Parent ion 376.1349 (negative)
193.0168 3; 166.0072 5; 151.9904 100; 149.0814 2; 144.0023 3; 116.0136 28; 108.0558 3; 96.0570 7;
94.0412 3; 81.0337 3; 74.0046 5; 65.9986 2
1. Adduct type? [M-H]-
2. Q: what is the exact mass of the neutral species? 377.1419
3. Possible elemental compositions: C18H21ClFN5O (+0.8 ppm), C14H27F3NO3PS (+5.4 ppm), C12H28FN3O5S2 (-8.7 ppm); 100 CHNOPSFCl formulas within 10 ppm
4. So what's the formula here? C18H21ClFN5O
5. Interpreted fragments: 193.0168 C9H6ClN2O-; 166.0072 C8H5ClNO-; 151.9904 C7H3ClNO-; 144.0023 C6H4ClFN-; 116.0136 C7H2NO-; 96.0570 C4H6N3-; 81.0337 C5H5O-
6. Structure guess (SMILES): O=C(CN1CCCC(c2nncn2C2CC2)C1)Nc1cc(Cl)ccc1F
7. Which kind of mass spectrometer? Bruker timsTOF Pro 2
8. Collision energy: 60 eV
9. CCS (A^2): 185.9
